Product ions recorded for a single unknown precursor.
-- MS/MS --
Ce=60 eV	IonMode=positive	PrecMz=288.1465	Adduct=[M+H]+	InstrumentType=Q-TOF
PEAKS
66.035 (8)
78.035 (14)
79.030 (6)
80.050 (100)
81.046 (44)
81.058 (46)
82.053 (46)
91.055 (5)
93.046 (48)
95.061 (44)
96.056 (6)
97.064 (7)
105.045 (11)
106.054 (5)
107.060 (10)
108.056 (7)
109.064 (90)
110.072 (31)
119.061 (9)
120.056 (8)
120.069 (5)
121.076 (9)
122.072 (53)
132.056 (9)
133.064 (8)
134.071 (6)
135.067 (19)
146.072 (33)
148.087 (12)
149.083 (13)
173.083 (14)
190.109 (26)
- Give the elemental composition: C14H17N5O2
- Structure, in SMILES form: Cc1ccc(-n2nc(C)cc2NC(=O)C2CCOC2)nn1
